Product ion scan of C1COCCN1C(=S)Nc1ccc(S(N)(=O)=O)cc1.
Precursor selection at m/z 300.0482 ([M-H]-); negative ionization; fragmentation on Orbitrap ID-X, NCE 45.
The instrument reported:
large, over 30%: 212.9790, 149.0172 | medium, 5 to 30%: 171.0226, 300.0474, 77.9650, 57.9752, 78.9728, 86.0606, 117.0453 | small, up to 5%: 197.0382, 222.0333, 196.0178
